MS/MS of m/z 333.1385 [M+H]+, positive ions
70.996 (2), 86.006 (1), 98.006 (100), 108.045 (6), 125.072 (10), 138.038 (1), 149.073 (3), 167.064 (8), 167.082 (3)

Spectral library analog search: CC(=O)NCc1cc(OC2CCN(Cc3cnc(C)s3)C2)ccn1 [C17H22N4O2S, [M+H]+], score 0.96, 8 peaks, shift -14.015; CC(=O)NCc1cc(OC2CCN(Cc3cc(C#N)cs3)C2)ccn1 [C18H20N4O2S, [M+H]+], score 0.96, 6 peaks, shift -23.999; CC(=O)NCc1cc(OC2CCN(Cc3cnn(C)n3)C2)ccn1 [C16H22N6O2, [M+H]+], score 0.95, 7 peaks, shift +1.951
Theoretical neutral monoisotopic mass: 332.1307
Possible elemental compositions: C16H20N4O2S (+1.6 ppm), C11H24O11 (-1.9 ppm), C16H25FO2S2 (+9.7 ppm); 64 CHNOPSFCl formulas within 10 ppm
What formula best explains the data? C16H20N4O2S
Which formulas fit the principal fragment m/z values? 167.082 C8H11N2O2+, 167.064 C8H11N2S+, 125.072 C6H9N2O+, 108.045 C6H6NO+, 98.006 C4H4NS+
Proposed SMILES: CC(=O)NCc1cc(OC2CCN(Cc3cncs3)C2)ccn1
Instrument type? Bruker timsTOF Pro 2
CE: 40 eV
CCS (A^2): 173.6
